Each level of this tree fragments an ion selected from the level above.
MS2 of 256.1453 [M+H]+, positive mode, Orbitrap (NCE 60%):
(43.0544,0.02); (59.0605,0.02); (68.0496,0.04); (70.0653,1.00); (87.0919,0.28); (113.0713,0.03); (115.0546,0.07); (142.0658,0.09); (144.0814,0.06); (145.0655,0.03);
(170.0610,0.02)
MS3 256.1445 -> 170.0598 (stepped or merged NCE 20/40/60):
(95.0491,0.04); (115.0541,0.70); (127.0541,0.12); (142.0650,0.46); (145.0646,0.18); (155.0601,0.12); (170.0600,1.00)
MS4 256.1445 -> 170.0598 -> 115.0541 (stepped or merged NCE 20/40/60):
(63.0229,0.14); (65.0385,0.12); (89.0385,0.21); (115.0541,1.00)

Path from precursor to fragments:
C15H18N3O+ -(C4H10N2)-> C11H8NO+ -(C2HNO)-> C9H7+
{"formula": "C15H17N3O", "smiles": "c1ccc(NC(=O)NC2CCNC2)c2ccccc12"}
